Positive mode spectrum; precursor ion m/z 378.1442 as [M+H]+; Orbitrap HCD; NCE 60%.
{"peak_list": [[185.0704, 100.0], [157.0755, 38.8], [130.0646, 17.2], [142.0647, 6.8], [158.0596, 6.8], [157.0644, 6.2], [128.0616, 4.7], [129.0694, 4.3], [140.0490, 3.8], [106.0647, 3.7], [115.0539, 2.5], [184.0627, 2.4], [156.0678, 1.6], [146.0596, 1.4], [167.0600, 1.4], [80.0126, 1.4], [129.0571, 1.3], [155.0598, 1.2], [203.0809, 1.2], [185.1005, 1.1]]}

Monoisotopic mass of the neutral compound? 377.1376. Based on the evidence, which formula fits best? C21H19N3O4. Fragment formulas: 185.0704 C11H9N2O+, 158.0596 C10H8NO+, 157.0755 C10H9N2+, 142.0647 C10H8N+, 140.0490 C10H6N+, 130.0646 C9H8N+. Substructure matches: carboxylic acid; amide; benzene ring. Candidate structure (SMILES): O=C(Cn1nc(-c2ccccc2)ccc1=O)NC(Cc1ccccc1)C(=O)O.
